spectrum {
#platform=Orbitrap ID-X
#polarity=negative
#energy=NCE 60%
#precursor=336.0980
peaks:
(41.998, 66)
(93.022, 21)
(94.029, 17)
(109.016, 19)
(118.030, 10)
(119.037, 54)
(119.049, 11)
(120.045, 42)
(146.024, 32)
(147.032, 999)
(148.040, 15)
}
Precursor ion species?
[M-H]-
Which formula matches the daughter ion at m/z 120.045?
C7H6NO-
Notable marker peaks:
41.998 = cyanate
Which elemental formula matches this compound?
C18H15N3O4
Present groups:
amide, ketone, benzene ring, furan
Propose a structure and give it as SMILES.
CC(=O)c1cccc(NC(=O)Cn2nc(-c3ccco3)ccc2=O)c1
